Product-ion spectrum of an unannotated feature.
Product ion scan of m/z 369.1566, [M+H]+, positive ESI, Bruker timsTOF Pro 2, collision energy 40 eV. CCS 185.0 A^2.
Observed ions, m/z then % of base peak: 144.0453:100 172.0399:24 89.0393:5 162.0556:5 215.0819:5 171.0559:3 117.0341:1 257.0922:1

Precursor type [M+H]+; M(neutral) = 369.1566 - 1.0073 = 368.1493 Da.
Accurate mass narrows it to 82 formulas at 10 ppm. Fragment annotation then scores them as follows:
C12H20N10O2S +0.5 ppm, 100%
C11H22ClFN8O3 +1.6 ppm, 100%
C19H20N4O4 +2.4 ppm, 100%
C14H21ClN8O2 +4.7 ppm, 100%
C19H20F4N2O -5.0 ppm, 100%
Rather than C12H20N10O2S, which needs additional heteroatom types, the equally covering C19H20N4O4 is selected (+2.4 ppm, RDBE 12).
Fragment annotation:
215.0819 C12H11N2O2+, loss of C7H10N2O2
172.0399 C10H6NO2+, loss of C9H15N3O2
171.0559 C10H7N2O+, loss of C9H14N2O3
162.0556 C9H8NO2+, loss of C10H13N3O2
144.0453 C9H6NO+, loss of C10H15N3O3
Our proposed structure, CC(C)c1nnc(C2CN(C(=O)c3cc4ccccc4c(=O)[nH]3)CCO2)o1, matches the formula C19H20N4O4.
